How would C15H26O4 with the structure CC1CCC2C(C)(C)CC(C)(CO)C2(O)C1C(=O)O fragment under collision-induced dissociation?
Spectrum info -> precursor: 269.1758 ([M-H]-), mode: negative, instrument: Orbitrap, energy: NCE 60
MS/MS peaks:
- large (over 30%): 179.1440 [C12H19O-]
- medium (5 to 30%): 239.1645 [C14H23O3-]	195.1752 [C13H23O-]	151.1129 [C10H15O-]
- small (up to 5%): 193.1595 [C13H21O-]	164.1207 [C11H16O-]	135.0817 [C9H11O-]	125.0972 [C8H13O-]	109.0659 [C7H9O-]
